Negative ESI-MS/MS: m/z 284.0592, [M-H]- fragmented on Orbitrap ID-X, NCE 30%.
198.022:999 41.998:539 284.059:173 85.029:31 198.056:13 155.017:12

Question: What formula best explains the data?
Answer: C12H15NO5S
Question: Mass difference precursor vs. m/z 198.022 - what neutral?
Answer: C4H6O2
Question: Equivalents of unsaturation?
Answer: 6
Question: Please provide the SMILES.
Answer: c1(C(=O)NCC(C)C(=O)O)ccc(S(C)(=O)=O)cc1
